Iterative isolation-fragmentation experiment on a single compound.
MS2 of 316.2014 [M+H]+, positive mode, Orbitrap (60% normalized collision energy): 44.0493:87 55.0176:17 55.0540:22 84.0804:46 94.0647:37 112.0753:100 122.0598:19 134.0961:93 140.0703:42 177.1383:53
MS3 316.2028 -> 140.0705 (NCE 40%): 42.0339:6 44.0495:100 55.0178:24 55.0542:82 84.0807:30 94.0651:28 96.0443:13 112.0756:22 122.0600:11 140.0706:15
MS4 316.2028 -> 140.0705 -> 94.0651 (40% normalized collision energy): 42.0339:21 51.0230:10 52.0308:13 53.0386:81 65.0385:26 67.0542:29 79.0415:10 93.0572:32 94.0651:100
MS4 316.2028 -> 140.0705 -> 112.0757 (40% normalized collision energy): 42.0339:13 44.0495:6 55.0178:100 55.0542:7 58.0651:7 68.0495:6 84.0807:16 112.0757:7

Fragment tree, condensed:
C18H26N3O2+ -(C11H16N2)-> C7H10NO2+ -(CH2O2)-> C6H8N+
C18H26N3O2+ -(C11H16N2)-> C7H10NO2+ -(CO)-> C6H10NO+
1. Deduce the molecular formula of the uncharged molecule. C18H25N3O2
2. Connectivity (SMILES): CN1CCC(C(=O)N2CCC(Cc3cccnc3)CC2)CC1=O
